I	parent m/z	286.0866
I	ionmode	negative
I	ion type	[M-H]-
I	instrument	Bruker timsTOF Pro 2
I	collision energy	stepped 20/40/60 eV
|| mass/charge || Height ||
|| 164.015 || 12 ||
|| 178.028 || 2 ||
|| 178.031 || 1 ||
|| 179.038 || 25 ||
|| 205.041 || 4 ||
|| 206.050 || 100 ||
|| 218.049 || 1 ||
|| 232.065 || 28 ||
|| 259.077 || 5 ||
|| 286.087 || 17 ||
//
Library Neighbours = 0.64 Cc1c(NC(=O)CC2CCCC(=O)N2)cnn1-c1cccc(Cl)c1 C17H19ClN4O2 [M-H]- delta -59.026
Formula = C14H14ClN5
Fragments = 206.050 C10H9ClN3-; 205.041 C10H8ClN3-; 179.038 C9H8ClN2-
Groups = benzene ring; imidazole; pyrazole; aryl chloride
Smiles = Cc1c(NCc2ncc[nH]2)cnn1-c1cccc(Cl)c1
